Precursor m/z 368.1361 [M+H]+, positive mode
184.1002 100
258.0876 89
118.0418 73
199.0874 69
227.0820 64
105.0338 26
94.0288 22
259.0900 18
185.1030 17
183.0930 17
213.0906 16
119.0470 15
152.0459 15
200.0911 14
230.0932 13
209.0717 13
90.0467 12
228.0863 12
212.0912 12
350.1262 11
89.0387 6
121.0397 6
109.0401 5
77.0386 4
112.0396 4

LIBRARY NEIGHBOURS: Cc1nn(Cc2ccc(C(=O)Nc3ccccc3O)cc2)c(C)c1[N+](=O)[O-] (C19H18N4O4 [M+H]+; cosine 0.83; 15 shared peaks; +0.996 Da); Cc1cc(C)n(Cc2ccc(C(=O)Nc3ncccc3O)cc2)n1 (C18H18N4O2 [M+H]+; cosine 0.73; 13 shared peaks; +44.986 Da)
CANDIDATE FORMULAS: C12H22ClF4N3O3 (+0.7 ppm), C18H17N5O4 (+2.1 ppm), C16H19F2N5OS (+2.7 ppm), C10H19ClF5N7 (-6.1 ppm), C15H27Cl2N3OS (+9.9 ppm); 89 CHNOPSFCl formulas within 10 ppm
FORMULA: C18H17N5O4
FRAGMENTS: 258.0876 C13H12N3O3+; 184.1002 C12H12N2+; 118.0418 C6H4N3+
DIAGNOSTIC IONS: 105.0338 = benzoyl
RDBE: 13
SMILES: Cc1nn(Cc2ccc(C(=O)Nc3ncccc3O)cc2)c(C)c1[N+](=O)[O-]
INSTRUMENT: Bruker timsTOF Pro 2
COLLISION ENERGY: 40 eV
CCS: 199.2
